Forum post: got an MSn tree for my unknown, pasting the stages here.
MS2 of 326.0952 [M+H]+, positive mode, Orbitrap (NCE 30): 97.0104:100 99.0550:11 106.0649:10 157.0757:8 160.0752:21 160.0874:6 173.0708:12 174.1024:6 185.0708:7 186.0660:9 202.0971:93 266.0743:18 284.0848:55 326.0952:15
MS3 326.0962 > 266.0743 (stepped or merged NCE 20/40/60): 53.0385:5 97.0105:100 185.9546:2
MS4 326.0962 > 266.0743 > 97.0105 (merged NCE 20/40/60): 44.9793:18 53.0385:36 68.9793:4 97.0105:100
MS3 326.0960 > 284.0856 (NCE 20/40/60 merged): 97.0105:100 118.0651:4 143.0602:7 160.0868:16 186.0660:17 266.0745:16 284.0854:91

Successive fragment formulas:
C17H16N3O2S+ -(C2H4O2)-> C15H12N3S+ -(C10H7N3)-> C5H5S+
C17H16N3O2S+ -(C2H2O)-> C15H14N3OS+
{"formula": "C17H15N3O2S", "smiles": "O=C1CC(c2noc(Cc3cccs3)n2)CN1c1ccccc1"}
